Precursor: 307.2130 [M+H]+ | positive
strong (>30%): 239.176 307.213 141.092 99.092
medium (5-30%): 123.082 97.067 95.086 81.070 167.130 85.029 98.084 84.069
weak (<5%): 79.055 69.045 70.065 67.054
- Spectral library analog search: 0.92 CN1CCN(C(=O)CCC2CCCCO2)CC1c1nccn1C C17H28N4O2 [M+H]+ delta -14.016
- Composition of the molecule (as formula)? C16H26N4O2
- Substance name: 1-[3-(1H-imidazol-2-yl)-4-methylpiperazin-1-yl]-3-(oxan-2-yl)propan-1-one
- SMILES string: CN1CCN(C(=O)CCC2CCCCO2)CC1c1ncc[nH]1
- Instrument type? Bruker timsTOF Pro 2
- Energy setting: 20/40/60 eV combined
- Collision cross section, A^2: 168.1
